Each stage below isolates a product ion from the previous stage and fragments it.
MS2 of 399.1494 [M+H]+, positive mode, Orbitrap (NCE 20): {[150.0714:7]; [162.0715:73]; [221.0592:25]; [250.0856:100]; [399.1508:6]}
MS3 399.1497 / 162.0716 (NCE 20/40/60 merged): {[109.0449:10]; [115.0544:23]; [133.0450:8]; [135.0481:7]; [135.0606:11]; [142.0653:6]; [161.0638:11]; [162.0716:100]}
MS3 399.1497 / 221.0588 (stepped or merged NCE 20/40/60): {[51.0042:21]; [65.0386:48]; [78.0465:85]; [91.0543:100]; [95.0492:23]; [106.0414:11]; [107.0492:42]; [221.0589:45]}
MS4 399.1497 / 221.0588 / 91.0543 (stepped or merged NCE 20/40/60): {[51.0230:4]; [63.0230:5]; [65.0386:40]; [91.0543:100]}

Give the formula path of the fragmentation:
C20H20F5N2O+, minus C10H11F4NO gives C10H9FN+
C20H20F5N2O+, minus C10H11FN2 gives C10H9F4O+, minus C3H2F4O gives C7H7+
{"formula": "C20H19F5N2O", "smiles": "Fc1ccc2c(CCNCc3cccc(OCC(F)(F)C(F)F)c3)c[nH]c2c1", "name": "Idalopirdine"}
